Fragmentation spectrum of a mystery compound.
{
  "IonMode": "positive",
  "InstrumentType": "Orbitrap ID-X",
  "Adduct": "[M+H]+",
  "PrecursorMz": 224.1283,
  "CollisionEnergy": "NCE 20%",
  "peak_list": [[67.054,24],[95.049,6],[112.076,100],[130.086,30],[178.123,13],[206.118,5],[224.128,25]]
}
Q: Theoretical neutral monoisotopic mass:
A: 223.1208
Q: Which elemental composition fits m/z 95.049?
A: C6H7O+
Q: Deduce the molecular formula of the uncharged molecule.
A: C12H17NO3
Q: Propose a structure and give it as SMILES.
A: O=C(O)C1CCC(NC(=O)C2CC=CC2)C1
